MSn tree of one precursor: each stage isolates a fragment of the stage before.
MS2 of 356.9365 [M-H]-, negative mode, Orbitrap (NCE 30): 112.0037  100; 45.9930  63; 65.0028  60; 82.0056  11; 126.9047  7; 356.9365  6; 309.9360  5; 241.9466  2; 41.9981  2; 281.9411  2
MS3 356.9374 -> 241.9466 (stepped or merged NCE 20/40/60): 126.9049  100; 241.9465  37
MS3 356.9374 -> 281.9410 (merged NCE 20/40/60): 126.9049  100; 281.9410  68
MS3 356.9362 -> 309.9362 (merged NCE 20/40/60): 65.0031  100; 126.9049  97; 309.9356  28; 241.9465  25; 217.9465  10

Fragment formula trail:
C11H6IN2O4- -(CHNO3)-> C10H5INO-
C11H6IN2O4- -(HNO2)-> C11H5INO2-
- Top-ranked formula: C11H7IN2O4
- Report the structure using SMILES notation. O=C(Nc1ccc(I)cc1)c1ccc([N+](=O)[O-])o1
